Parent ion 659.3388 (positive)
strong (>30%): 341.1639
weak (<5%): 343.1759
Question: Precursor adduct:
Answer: [2M+Na]+
Question: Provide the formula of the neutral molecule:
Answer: C18H23FN2O2
Question: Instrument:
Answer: Bruker timsTOF Pro 2
Question: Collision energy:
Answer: 20 eV
Question: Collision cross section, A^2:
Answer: 249.3
